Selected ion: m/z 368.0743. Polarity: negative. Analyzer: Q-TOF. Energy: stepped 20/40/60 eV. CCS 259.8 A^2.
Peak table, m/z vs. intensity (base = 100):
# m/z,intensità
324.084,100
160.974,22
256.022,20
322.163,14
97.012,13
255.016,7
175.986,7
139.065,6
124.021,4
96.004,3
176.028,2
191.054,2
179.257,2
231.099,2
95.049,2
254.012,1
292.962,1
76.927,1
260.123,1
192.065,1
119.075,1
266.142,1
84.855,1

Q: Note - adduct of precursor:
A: [M-H]-
Q: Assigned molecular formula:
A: C15H19N3O4S2
Q: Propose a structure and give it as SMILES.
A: Cc1sc(C(=O)O)cc1S(=O)(=O)Nc1cc(C)n(C(C)C2CC2)n1
